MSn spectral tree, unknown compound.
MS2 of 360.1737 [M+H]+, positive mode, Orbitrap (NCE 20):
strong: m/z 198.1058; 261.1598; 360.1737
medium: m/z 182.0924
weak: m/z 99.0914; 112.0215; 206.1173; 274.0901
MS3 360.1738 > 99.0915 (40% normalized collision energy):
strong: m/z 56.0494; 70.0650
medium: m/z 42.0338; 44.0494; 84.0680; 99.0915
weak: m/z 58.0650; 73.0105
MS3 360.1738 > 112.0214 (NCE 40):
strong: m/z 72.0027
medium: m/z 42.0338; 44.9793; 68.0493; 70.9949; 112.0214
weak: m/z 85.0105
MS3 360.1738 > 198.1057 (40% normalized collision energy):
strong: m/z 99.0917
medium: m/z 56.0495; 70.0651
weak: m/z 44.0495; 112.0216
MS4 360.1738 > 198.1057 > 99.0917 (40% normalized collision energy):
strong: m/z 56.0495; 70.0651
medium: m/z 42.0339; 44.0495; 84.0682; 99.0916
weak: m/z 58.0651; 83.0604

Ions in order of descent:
C19H26N3O2S+ -(C14H15NO2S)-> C5H11N2+
C19H26N3O2S+ -(C14H20N2O2)-> C5H6NS+
C19H26N3O2S+ -(C10H10O2)-> C9H16N3S+ -(C4H5NS)-> C5H11N2+
{"formula": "C19H25N3O2S", "smiles": "CCOc1ccc(CC(=O)N2CCN(Cc3nc(C)cs3)CC2)cc1"}
